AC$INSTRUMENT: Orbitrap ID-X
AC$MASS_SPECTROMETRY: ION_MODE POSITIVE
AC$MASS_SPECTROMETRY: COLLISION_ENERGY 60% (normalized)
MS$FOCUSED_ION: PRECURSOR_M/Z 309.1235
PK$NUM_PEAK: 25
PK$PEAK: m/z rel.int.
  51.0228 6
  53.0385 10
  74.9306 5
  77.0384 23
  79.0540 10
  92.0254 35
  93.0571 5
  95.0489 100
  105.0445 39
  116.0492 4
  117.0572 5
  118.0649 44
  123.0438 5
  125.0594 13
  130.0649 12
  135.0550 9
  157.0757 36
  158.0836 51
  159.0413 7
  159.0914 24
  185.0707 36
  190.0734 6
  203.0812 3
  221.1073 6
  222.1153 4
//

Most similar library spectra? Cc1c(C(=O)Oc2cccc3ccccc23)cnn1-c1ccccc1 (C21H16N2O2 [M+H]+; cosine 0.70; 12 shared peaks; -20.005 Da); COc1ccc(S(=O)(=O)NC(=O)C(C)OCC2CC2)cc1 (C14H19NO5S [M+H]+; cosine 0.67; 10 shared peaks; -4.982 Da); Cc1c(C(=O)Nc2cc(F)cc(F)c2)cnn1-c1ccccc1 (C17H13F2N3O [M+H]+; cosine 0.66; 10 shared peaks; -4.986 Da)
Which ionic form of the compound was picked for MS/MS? [M+H]+
What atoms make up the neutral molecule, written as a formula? C18H16N2O3
Identify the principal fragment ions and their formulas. 185.0707 C11H9N2O+, 158.0836 C10H10N2+, 95.0489 C6H7O+
Diagnostic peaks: 77.0384 = phenyl
Give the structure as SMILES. COc1ccc(OC(=O)c2cnn(-c3ccccc3)c2C)cc1
